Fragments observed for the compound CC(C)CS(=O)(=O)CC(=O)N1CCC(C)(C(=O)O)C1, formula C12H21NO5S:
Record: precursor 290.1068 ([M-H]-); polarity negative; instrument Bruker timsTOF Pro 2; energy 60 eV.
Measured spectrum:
strong (>30%): 103.957 [C2O3S-] 128.071 [C6H10NO2-]
medium (5-30%): 78.985 [CH3O2S-] 161.028 [C6H9O3S-]
weak (<5%): 63.961 [O2S-] 77.977 [CH2O2S-] 161.036
Collision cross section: 164.2
